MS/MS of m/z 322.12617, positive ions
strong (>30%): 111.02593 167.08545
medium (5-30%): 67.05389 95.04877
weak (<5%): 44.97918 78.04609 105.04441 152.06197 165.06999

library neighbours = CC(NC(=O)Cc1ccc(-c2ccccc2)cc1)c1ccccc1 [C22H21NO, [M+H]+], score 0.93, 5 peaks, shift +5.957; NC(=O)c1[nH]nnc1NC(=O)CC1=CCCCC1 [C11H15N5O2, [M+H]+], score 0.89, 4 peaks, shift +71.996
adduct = [M+H]+
neutral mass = 321.1187
formula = C20H19NOS
precursor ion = C20H20NOS+
fragments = 167.08545 C13H11+; 111.02593 C6H7S+
groups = amide; benzene ring; thiophene
smiles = O=C(Cc1ccc(-c2ccccc2)cc1)NCCc1cccs1
instrument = Orbitrap ID-X
collision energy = 60% (normalized)
